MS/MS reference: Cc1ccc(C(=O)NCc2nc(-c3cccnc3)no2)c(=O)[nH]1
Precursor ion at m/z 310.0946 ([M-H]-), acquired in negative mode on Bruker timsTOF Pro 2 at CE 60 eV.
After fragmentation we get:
[66.036, 15][C4H4N-]  [107.037, 11]  [107.039, 7][C6H5NO-]  [107.061, 13][C6H7N2-]  [108.046, 66][C6H6NO-]  [108.050, 18]  [133.041, 100][C7H5N2O-]  [133.050, 19]
